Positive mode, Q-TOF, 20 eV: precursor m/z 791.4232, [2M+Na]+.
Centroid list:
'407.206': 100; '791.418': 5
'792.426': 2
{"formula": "C21H28N4O3", "precursor_ion": "C42H56N8NaO6+"}
